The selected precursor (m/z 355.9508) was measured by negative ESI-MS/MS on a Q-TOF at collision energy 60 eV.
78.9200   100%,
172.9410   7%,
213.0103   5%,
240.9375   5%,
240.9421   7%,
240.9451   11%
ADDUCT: [M-H]-
NEUTRAL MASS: 356.9583
FORMULA: C12H9BrFN3O2S
SMILES: NC(=O)Cc1csc(NC(=O)c2cc(Br)ccc2F)n1
NAME: 5-bromo-N-[4-(carbamoylmethyl)-1,3-thiazol-2-yl]-2-fluorobenzamide
